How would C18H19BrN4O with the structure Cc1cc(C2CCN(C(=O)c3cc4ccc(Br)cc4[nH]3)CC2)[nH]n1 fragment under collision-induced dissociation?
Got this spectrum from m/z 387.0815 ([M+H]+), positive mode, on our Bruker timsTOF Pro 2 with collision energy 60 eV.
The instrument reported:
Strong (>30%)	221.956	193.961	166.950	166.135	164.119	109.077
Medium (5-30%)	149.108	137.108	123.093	121.076	95.061
Ion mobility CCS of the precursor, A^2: 188.9
